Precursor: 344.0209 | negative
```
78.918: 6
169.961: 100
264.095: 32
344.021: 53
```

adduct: [M-H]-
neutral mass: 345.0277
formula: C16H13BrFN3
precursor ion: C16H12BrFN3-
fragments: 264.095 C16H11FN3-; 169.961 C6H5BrN-; 78.918 Br-
diagnostic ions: 78.918 = bromide
smiles: Fc1ccc(-c2n[nH]cc2CNc2ccc(Br)cc2)cc1
instrument: Bruker timsTOF Pro 2
collision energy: 20 eV
ccs: 175.7
